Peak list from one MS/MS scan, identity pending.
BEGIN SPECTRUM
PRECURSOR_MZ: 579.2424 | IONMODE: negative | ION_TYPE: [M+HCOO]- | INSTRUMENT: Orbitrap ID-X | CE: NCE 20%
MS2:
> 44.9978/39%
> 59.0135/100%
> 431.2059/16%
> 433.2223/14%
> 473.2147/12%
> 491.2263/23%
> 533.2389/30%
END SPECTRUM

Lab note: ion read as [M+HCOO]-, so M = 579.2424 - 44.9982 = 534.2442 Da.
175 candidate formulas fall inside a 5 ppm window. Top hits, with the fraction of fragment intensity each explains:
C30H32F2N4O3 -0.1 ppm, 87%
C32H38O5S +0.4 ppm, 87%
C28H38O10 -4.3 ppm, 100%
Preferred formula C28H38O10 -- -4.3 ppm, RDBE 10, strongest fragment support.
Product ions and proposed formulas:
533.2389 C28H37O10-, loss of formic acid from the adduct (CH2O2)
491.2263 C26H35O9-, loss of C3H4O3
473.2147 C26H33O8-, loss of C3H6O4
433.2223 C24H33O7-, loss of C5H6O5
431.2059 C24H31O7-, loss of C5H8O5
59.0135 C2H3O2-, loss of C27H36O10; acetate or sugar cross-ring ion
44.9978 CHO2-, loss of C28H38O10
Record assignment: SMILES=C=C1CC2C3(C)C(OC(C)=O)CC(=O)OC(C)(C)C3C(O)C(OC(C)=O)C2(C)C2C(=O)OC(C)C(=O)C12C; formula=C28H38O10
Stereo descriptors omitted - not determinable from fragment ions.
